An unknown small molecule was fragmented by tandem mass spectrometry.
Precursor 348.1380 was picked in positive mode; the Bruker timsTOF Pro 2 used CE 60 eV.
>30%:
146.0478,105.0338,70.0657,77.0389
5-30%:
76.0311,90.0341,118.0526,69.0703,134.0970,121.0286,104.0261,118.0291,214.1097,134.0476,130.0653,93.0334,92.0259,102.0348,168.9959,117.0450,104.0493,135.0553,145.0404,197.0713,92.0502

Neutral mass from [M+H]+: 348.1380 - 1.0073 = 347.1307 Da.
Formula: C17H21N3O3S, +1.0 ppm, RDBE 9 (one of 70 candidates at 10 ppm).
Going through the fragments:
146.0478 C8H6N2O+, loss of C9H16NO2S
118.0526 C7H6N2+, loss of C10H16NO3S
77.0389 C6H5+, loss of C11H17N3O3S; phenyl
76.0311 C6H4+, loss of C11H18N3O3S
70.0657 C4H8N+, loss of C13H14N2O3S; pyrrolinium (proline/pyrrolidine immonium)
Structural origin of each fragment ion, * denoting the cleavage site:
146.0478 *c1cccc(-c2nnc(*)o2)c1
77.0389 *c1cccc(*)c1
76.0311 *c1cccc(*)c1
70.0657 *N1CCCC1
Name: 2-(2-methylbut-3-en-2-yl)-5-[3-(pyrrolidine-1-sulfonyl)phenyl]-1,3,4-oxadiazole; Formula: C17H21N3O3S; SMILES: CC(C)(C=C)c1nnc(-c2cccc(S(=O)(=O)N3CCCC3)c2)o1
